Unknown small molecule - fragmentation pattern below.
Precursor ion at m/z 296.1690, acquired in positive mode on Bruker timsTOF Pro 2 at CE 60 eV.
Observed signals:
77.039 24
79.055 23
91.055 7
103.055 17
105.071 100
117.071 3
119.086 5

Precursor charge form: [M+H]+. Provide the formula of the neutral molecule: C16H25NO2S. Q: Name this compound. 3-{[2-methyl-2-(3-methylphenyl)propyl]amino}-1lambda6-thiane-1,1-dione. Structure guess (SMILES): Cc1cccc(C(C)(C)CNC2CCCS(=O)(=O)C2)c1.
